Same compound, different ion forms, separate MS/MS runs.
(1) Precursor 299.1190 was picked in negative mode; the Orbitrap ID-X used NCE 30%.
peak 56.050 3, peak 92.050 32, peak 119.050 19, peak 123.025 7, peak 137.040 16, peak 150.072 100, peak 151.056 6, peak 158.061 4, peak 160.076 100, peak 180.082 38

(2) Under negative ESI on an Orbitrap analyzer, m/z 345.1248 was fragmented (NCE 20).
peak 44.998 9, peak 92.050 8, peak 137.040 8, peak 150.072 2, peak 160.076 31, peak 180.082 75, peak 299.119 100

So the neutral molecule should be 300.1263 from 299.1190 as [M-H]-; 300.1266 from 345.1248 as [M+HCOO]-.
Formula: C17H17FN2O2
Fragments: from the [M+HCOO]- precursor, 299.119 C17H16FN2O2-; 160.076 C10H10NO-; 92.050 C6H6N-
Smiles: O=C(Nc1ccccc1)N1CCOC(c2ccc(F)cc2)C1
